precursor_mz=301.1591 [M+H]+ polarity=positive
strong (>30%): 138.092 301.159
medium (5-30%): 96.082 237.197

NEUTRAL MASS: 300.1508
FORMULA: C14H24N2O3S
PRECURSOR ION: C14H25N2O3S+
GROUPS: sulfonamide
SMILES: Cc1noc(C)c1CC(C)NS(=O)(=O)C1(C(C)C)CC1
NAME: N-[1-(3,5-dimethyl-1,2-oxazol-4-yl)propan-2-yl]-1-(propan-2-yl)cyclopropane-1-sulfonamide
INSTRUMENT: Bruker timsTOF Pro 2
COLLISION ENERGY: 20 eV
CCS: 165.5
